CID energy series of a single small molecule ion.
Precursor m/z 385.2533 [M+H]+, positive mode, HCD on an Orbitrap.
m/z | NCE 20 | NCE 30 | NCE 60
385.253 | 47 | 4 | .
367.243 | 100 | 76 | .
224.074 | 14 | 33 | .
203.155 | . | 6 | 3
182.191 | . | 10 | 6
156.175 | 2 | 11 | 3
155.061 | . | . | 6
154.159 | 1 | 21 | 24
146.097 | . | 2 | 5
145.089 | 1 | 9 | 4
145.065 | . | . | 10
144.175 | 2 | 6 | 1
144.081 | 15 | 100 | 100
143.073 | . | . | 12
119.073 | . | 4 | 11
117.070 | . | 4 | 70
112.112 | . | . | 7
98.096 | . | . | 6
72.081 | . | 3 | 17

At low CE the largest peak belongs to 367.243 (C20H35N2O2S+); by high CE, 144.081 (C10H10N+) is largest.
1. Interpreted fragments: 367.243 C20H35N2O2S+; 224.074 C11H14NO2S+; 182.191 C12H24N+; 156.175 C10H22N+; 154.159 C10H20N+; 144.081 C10H10N+; 143.073 C10H9N+; 119.073 C8H9N+
2. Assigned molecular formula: C20H36N2O3S
3. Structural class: Benzene and substituted derivatives / Phenylbutylamines
4. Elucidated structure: CCCCCCCN(CC)CCCC(O)c1ccc(NS(C)(=O)=O)cc1
5. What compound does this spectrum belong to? Ibutilide
